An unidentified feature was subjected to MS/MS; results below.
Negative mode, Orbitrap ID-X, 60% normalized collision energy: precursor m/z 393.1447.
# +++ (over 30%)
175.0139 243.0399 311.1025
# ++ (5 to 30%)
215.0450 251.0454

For [M-H]- the neutral molecule weighs 393.1447 + 1.0073 = 394.1520.
At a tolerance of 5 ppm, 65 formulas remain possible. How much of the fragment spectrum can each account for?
C17H23ClN6O3 -0.1 ppm, 100%
C12H24Cl2N10O +2.1 ppm, 100%
C22H22N2O5 -2.3 ppm, 100%
C21H28FO2PS -3.0 ppm, 100%
Tied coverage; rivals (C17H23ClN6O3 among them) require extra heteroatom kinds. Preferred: C22H22N2O5, -2.3 ppm, RDBE 13.
Fragment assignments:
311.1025 C17H15N2O4-, loss of C5H6O
243.0399 C12H7N2O4-, loss of C10H14O
215.0450 C11H7N2O3-, loss of C11H14O2
These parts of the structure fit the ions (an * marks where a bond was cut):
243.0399 *Oc1ccc(NC(=O)c2ccco2)cc1NC(*)=O
215.0450 *Nc1cc(NC(=O)c2ccco2)ccc1O*
Note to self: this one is c1cc(OCCC)cc(C(=O)Nc2cc(NC(=O)c3ccco3)ccc2OC)c1, C22H22N2O5.
